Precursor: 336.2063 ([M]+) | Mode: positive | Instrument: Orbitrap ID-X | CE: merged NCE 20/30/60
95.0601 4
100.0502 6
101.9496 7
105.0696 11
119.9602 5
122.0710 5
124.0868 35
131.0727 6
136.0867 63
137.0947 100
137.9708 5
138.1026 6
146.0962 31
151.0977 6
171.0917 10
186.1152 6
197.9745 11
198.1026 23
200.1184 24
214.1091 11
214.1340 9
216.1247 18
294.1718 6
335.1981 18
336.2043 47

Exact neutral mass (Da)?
336.2062
Formulas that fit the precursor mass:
C16H33O5P (+0.9 ppm), C16H25FN6O (-1.6 ppm), C19H24N6 (+1.8 ppm), C18H34ClFS (+4.4 ppm); 13 CHNOPSFCl formulas within 5 ppm
What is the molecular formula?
C19H24N6
Report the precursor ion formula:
C19H24N6+
Major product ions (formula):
137.0947 C7H11N3+, 136.0867 C7H10N3+, 124.0868 C6H10N3+
From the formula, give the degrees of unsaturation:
11
Compound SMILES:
Cc1ccc(C)c(-n2ncc(NCc3nnc4n3CCCC4)c2C)c1
